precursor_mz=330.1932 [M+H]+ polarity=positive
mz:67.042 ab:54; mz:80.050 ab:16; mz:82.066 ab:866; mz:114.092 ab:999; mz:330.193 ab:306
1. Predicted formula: C17H23N5O2
2. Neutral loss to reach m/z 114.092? C11H12N4O
3. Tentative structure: COC1CC(C(=O)N2CCN(c3ccc(C#N)nc3)CC2)N(C)C1
4. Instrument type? Bruker timsTOF Pro 2
5. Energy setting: stepped 20/40/60 eV
6. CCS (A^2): 184.2
